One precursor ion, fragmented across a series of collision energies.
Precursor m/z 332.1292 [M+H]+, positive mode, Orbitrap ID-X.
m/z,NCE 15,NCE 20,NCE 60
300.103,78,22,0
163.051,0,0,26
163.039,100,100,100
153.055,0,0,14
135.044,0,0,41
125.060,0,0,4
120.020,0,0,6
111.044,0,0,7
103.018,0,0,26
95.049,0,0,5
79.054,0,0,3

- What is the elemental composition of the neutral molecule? C18H18FNO4
- Molecular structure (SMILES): COC(=O)c1ccc(C(=O)NCC(OC)c2cccc(F)c2)cc1
